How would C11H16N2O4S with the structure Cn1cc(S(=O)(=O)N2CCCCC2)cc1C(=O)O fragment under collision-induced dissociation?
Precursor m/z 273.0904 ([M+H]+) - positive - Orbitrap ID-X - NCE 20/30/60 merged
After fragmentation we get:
42.0337 7
78.0335 5
84.0805 27
124.0390 6
140.0339 58
188.0012 100
273.0902 41
